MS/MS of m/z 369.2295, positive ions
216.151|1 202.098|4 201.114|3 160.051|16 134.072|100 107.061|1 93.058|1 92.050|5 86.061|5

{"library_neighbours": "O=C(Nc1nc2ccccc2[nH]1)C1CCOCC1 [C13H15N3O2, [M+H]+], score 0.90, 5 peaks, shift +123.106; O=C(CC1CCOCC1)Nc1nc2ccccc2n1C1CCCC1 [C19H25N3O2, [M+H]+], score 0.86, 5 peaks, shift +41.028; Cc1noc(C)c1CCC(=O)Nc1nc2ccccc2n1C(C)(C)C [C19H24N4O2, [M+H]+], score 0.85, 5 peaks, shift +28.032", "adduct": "[M+H]+", "neutral_mass": "368.2212", "candidate_formulas": "C21H28N4O2 (+2.7 ppm), C17H34ClFN2O3 (-5.4 ppm), C14H33N4O5P (+9.1 ppm); 38 CHNOPSFCl formulas within 10 ppm", "formula": "C21H28N4O2", "fragments": "202.098 C11H12N3O+; 160.051 C8H6N3O+; 134.072 C7H8N3+; 92.050 C6H6N+; 86.061 C4H8NO+", "smiles": "O=C(CCCNC(=O)C1CC1)Nc1nc2ccccc2n1C1CCCCC1", "instrument": "Bruker timsTOF Pro 2", "collision_energy": "60 eV", "ccs": "190.0"}
